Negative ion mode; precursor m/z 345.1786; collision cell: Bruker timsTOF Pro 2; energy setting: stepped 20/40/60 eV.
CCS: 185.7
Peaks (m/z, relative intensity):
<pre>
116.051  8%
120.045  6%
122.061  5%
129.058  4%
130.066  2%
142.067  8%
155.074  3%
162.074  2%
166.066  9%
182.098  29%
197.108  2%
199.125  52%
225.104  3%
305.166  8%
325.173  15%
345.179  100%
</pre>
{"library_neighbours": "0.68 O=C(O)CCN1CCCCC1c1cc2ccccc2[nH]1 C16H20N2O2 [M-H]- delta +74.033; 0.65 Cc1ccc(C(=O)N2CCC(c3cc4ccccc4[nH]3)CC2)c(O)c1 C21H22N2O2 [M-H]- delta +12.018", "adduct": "[M-H]-", "neutral_mass": "346.1857", "formula": "C20H24F2N2O", "precursor_ion": "C20H23F2N2O-", "smiles": "c1c(C2CCCCN2C(=O)C2CCCC(F)(F)C2)[nH]c2ccccc12"}
